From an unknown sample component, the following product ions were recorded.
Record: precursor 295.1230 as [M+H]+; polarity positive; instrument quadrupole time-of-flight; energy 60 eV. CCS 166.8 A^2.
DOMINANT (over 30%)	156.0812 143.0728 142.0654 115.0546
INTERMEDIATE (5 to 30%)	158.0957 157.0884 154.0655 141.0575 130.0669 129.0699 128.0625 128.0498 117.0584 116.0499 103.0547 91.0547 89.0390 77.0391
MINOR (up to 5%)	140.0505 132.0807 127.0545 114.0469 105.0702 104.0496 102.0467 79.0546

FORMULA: C13H18N4O2S
SMILES: O=S(=O)(CC)NCc1cn(-c2c(C)cccc2C)nn1
